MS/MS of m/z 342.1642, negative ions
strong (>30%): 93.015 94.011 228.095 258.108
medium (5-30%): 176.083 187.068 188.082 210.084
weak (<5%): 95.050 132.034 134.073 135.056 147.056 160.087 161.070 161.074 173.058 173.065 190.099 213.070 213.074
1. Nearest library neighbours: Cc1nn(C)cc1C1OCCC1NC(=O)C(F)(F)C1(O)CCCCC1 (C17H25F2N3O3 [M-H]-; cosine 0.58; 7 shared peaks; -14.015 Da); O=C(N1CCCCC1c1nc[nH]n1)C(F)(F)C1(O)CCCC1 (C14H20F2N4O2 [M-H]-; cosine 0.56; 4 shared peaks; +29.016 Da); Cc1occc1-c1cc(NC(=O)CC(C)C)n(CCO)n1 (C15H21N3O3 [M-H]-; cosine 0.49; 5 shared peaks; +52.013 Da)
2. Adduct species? [M-H]-
3. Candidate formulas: C16H23F2N3O3 (+2.1 ppm), C14H25F4N3S (+2.8 ppm), C12H22FN9S (+3.5 ppm); 44 CHNOPSFCl formulas within 10 ppm
4. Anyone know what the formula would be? C16H23F2N3O3
5. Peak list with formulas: 258.108 C11H14F2N3O2-; 228.095 C10H12F2N3O-; 210.084 C10H10F2N3-; 188.082 C10H10N3O-; 176.083 C9H10N3O-; 95.050 C6H7O-; 94.011 C2H2F2NO-; 93.015 C3H3F2O-
6. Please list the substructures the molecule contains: amide; alcohol; pyrazole
7. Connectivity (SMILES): Cc1c(C2OCCC2NC(=O)C(F)(F)C2(O)CCCC2)cnn1C
8. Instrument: Bruker timsTOF Pro 2
9. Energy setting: 40 eV
10. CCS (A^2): 180.1
